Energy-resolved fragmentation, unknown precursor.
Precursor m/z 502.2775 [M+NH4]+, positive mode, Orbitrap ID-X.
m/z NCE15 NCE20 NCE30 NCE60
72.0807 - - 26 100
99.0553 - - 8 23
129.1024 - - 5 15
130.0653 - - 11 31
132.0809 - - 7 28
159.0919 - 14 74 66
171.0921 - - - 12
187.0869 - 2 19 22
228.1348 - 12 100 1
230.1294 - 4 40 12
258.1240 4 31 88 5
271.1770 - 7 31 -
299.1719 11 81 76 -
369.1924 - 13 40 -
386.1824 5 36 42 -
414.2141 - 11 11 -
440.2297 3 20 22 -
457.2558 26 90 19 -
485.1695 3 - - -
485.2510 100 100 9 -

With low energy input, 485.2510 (C24H33N6O5+) is the prominent product ion; with high energy input, 72.0807 (C4H10N+) is.
Top-ranked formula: C24H32N6O5. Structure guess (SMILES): CC1NC(=O)CNC(=O)C(C(C)C)NC(=O)C(C)NC(=O)C(Cc2c[nH]c3ccccc23)NC1=O.
